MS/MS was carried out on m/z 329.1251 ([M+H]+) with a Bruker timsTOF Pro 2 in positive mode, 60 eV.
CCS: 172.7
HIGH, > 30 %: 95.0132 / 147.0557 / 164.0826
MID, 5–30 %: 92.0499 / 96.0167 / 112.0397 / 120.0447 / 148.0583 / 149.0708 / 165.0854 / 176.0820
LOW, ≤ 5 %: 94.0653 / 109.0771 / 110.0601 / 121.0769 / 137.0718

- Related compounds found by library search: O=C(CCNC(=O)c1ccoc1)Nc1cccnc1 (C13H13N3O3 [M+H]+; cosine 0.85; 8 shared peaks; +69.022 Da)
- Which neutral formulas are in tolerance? C16H16N4O4 (+2.0 ppm), C12H23F2N2O2PS (-2.3 ppm), C10H17N8O3P (+5.2 ppm), C17H17FN4S (+6.2 ppm), C18H20ClF3 (-8.3 ppm); 57 CHNOPSFCl formulas within 10 ppm
- Which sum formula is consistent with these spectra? C16H16N4O4
- What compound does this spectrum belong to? N-{5,6-dimethylfuro[2,3-d]pyrimidin-4-yl}-3-[(furan-2-yl)formamido]propanamide
- Write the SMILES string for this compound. Cc1oc2ncnc(NC(=O)CCNC(=O)c3ccco3)c2c1C
